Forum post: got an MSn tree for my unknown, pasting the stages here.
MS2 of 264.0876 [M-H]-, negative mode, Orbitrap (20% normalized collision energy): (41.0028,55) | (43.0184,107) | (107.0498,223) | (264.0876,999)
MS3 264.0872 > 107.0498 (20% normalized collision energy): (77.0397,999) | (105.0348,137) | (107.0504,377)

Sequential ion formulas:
C13H14NO5- -(C6H7NO4)-> C7H7O-
formula: C13H15NO5
smiles: O=C(O)C1CN(C(=O)OCc2ccccc2)CCO1
